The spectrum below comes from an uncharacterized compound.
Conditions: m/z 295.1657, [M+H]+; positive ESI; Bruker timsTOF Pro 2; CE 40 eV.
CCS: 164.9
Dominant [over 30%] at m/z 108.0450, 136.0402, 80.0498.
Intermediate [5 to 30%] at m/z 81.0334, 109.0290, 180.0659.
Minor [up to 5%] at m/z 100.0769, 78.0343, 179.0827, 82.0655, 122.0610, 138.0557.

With [M+H]+ as the ion type, we get M = 295.1657 - 1.0073 = 294.1584.
At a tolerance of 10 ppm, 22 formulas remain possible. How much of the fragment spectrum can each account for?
C15H22N2O4 +1.6 ppm, 90%
C13H24F2N2OS +2.3 ppm, 23%
C9H23N6O3P +5.1 ppm, 23%
C8H19FN8O3 +6.8 ppm, 30%
C13H19FN6O -6.8 ppm, 59%
C15H22N2O4 explains m/z 136.0402 as C7H6NO2+, a fragment for which C13H19FN6O has no subformula.
With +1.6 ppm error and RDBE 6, C15H22N2O4 fits the fragments better than the alternatives.
Fragment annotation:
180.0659 C9H10NO3+, loss of C6H13NO
179.0827 C9H11N2O2+, loss of C6H12O2
136.0402 C7H6NO2+, loss of C8H17NO2
109.0290 C6H5O2+, loss of C9H18N2O2
108.0450 C6H6NO+, loss of C9H17NO3
100.0769 C5H10NO+, loss of C10H13NO3; methylene-morpholinium
81.0334 C5H5O+, loss of C10H18N2O3
80.0498 C5H6N+, loss of C10H17NO4
78.0343 C5H4N+, loss of C10H19NO4
Hence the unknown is CC(C)OCC1CN(C(=O)c2ocnc2C2CC2)CCO1, corresponding to C15H22N2O4.
Mirror-image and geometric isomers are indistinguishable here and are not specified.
